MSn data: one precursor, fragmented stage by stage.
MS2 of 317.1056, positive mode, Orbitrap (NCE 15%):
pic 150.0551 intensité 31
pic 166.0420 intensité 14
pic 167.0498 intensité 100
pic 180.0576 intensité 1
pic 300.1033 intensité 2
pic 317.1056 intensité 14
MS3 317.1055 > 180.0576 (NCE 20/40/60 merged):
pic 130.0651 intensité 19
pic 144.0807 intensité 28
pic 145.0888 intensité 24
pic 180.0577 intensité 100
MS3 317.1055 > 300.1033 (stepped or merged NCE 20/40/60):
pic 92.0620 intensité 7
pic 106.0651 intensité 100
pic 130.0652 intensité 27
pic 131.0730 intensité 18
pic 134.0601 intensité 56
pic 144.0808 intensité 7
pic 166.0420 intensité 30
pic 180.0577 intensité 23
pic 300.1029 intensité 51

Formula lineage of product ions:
C17H18ClN2O2+ -(C7H7NO2)-> C10H11ClN+
C17H18ClN2O2+ -(HO)-> C17H17ClN2O+
Identify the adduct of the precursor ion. [M+H]+. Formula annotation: C17H17ClN2O2. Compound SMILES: O=C(NO)c1ccc(CN2CCCc3cc(Cl)ccc32)cc1.
